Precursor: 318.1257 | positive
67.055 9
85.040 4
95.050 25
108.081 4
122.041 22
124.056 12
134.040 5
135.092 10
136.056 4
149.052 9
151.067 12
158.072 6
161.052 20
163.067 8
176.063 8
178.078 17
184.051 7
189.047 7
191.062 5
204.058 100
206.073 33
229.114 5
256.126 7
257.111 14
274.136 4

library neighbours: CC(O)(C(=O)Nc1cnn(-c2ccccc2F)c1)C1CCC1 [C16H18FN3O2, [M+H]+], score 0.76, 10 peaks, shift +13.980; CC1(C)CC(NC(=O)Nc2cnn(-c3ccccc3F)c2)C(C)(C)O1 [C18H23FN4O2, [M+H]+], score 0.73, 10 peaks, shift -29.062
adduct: [M+H]+
formula: C16H16FN3O3
precursor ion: C16H17FN3O3+
smiles: O=C(O)C1(C(=O)Nc2cnn(-c3ccccc3F)c2)CCCC1
instrument: Bruker timsTOF Pro 2
collision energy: 40 eV
ccs: 177.0
